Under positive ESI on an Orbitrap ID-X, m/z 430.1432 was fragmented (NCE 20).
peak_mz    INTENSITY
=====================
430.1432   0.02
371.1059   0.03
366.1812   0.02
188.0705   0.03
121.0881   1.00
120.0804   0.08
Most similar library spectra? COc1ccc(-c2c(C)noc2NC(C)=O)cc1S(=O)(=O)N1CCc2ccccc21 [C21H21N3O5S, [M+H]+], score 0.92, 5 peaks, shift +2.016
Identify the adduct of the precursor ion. [M+H]+
What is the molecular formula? C21H23N3O5S
Precursor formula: C21H24N3O5S+
Which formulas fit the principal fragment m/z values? 188.0705 C11H10NO2+, 121.0881 C8H11N+, 120.0804 C8H10N+
Compound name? N-(4-{4-METHOXY-3-[METHYL(4-METHYLPHENYL)SULFAMOYL]PHENYL}-3-METHYL-1,2-OXAZOL-5-YL)ACETAMIDE
Any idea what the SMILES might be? COc1ccc(-c2c(C)noc2NC(C)=O)cc1S(=O)(=O)N(C)c1ccc(C)cc1
